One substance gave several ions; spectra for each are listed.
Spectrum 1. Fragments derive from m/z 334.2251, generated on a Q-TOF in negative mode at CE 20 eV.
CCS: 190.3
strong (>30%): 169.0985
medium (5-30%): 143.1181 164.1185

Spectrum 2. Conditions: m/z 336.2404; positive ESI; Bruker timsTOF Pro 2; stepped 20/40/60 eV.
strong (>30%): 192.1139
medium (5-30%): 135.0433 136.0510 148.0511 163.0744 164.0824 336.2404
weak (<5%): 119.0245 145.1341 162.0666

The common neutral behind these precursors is 335.2324 from 334.2251 as [M-H]-; 335.2331 from 336.2404 as [M+H]+.
Question: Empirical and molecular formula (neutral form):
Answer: C17H29N5O2
Question: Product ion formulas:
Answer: from the [M-H]- precursor, 169.0985 C8H13N2O2-; 164.1185 C9H14N3-; 143.1181 C7H15N2O-
Question: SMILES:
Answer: CCC(C)NC(=O)C(C)NC(=O)Nc1ccc(N(CC)CC)nc1
